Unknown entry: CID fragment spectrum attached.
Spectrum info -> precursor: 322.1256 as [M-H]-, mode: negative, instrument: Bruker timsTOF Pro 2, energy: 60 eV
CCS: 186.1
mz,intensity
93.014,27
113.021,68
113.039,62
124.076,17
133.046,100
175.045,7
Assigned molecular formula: C17H19F2NO3. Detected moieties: carboxylic acid, amide, benzene ring, aryl fluoride. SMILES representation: O=C(O)C1CCC(NC(=O)C2CC2c2cccc(F)c2F)CC1. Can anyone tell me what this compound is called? 4-[2-(2,3-difluorophenyl)cyclopropaneamido]cyclohexane-1-carboxylic acid.
